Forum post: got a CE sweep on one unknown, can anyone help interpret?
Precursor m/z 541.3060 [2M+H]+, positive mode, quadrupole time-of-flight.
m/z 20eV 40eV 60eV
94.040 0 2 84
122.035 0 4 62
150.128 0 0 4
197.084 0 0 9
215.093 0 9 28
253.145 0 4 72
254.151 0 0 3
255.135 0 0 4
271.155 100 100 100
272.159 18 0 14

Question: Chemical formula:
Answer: C15H18N4O
Question: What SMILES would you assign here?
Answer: CC(C)(C)c1ccc(NC(=O)c2nccnc2N)cc1
